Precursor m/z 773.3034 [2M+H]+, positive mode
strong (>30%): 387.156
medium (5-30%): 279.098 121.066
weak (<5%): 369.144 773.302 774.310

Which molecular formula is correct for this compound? C20H22N2O6. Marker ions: 121.066 = methoxybenzyl. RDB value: 11. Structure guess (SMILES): COc1ccc(CN2CC(C(=O)NCc3cc(C(=O)O)c(C)o3)CC2=O)cc1. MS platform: Bruker timsTOF Pro 2. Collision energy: 20 eV. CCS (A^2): 264.8.
